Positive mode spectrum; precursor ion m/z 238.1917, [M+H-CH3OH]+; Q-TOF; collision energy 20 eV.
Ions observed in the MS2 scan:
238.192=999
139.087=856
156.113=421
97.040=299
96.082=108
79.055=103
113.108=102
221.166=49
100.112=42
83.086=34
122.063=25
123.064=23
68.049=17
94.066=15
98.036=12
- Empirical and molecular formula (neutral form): C14H27N3O2
- SMILES: CCC(CC)(CNC(=O)N1CC2CCC2(N)C1)OC
